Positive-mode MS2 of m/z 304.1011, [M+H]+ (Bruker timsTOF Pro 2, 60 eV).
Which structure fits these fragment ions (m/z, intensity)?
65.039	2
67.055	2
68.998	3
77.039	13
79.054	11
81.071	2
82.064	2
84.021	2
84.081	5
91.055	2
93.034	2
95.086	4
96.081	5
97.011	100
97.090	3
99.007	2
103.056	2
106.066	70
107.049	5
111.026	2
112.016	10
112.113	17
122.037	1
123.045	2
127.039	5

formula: C16H17NO3S
precursor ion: C16H18NO3S+
fragments: 106.066 C7H8N+, 97.011 C5H5S+, 77.039 C6H5+
smiles: O=C(O)CCc1ccc(NC(=O)CCc2cccs2)cc1
